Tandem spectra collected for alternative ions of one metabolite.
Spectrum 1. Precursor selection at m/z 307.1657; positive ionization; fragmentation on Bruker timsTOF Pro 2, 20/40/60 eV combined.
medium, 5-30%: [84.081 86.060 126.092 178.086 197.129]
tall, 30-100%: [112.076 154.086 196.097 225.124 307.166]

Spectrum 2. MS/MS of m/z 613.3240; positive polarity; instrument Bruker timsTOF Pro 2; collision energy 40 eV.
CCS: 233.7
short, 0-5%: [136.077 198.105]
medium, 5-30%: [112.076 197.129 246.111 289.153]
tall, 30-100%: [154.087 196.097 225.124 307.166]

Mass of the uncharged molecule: 306.1584 from 307.1657 as [M+H]+; 306.1584 from 613.3240 as [2M+H]+.
Chemical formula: C16H22N2O4
Major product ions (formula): from the [2M+H]+ precursor, 307.166 C16H23N2O4+; 225.124 C11H17N2O3+; 197.129 C10H17N2O2+; 196.097 C10H14NO3+; 154.087 C8H12NO2+
What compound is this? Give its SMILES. O=C1CCCCC(CC(=O)N2CCOC(c3ccco3)C2)N1
